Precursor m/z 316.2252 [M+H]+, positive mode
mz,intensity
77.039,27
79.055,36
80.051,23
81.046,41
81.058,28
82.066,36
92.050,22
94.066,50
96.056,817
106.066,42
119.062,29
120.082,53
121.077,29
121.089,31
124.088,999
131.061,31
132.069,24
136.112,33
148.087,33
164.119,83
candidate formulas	C13H26FN7O (-1.2 ppm), C18H28F3N (+1.7 ppm), C16H25N7 (+2.5 ppm), C10H27F2N7O2 (-4.8 ppm), C17H30FNO3 (-9.7 ppm); 10 CHNOPSFCl formulas within 10 ppm
formula	C16H25N7
precursor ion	C16H26N7+
fragments	164.119 C9H14N3+; 124.088 C6H10N3+; 96.056 C4H6N3+
smiles	c1(N(C)C)ccc(C2CCCN2Cc2nn(CC)nc2C)nn1
name	6-{1-[(2-ethyl-5-methyl-2H-1,2,3-triazol-4-yl)methyl]pyrrolidin-2-yl}-N,N-dimethylpyridazin-3-amine
instrument	Bruker timsTOF Pro 2
collision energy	60 eV
ccs	176.7
